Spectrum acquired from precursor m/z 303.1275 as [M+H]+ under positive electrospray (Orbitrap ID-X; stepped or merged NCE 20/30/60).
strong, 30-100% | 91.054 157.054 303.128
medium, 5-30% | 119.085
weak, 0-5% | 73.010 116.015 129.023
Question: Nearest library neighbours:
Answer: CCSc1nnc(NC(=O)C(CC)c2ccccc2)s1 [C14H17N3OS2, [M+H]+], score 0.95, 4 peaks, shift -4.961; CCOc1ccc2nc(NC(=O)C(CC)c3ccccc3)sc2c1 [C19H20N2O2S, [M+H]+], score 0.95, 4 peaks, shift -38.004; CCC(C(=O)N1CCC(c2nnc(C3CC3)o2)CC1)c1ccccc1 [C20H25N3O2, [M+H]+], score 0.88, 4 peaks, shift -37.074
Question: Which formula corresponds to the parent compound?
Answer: C15H18N4OS
Question: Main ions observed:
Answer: 157.054 C5H9N4S+; 129.023 C3H5N4S+; 119.085 C9H11+; 116.015 C2H4N4S+; 91.054 C7H7+
Question: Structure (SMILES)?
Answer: CCC(C(=O)Nc1nnc2n1CCCS2)c1ccccc1
